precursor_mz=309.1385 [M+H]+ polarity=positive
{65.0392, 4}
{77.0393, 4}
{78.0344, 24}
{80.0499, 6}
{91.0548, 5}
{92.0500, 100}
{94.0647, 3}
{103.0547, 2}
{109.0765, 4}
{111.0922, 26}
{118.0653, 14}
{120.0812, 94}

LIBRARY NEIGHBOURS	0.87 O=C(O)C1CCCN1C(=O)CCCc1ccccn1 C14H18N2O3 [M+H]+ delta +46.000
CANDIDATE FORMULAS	C14H26ClO3P (+1.3 ppm), C14H20N4O2S (+1.7 ppm), C9H21ClN8S (+4.5 ppm); 33 CHNOPSFCl formulas within 10 ppm
FORMULA	C14H20N4O2S
PRECURSOR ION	C14H21N4O2S+
FRAGMENTS	120.0812 C8H10N+, 111.0922 C6H11N2+, 92.0500 C6H6N+
SMILES	CCC(NS(=O)(=O)c1c(C)nn(C)c1C)c1ccccn1
INSTRUMENT	Bruker timsTOF Pro 2
COLLISION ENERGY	60 eV
CCS	169.1
